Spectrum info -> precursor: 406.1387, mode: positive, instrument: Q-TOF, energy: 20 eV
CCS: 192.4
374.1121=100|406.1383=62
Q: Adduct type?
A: [M+H]+
Q: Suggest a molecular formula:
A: C20H18F3N3O3
Q: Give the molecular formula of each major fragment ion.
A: 374.1121 C19H15F3N3O2+
Q: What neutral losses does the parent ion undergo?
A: CH4O (methanol) to 374.1121
Q: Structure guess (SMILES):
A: COCc1nc2cc(NC3CCN(c4ccccc4C(F)(F)F)C3=O)ccc2o1
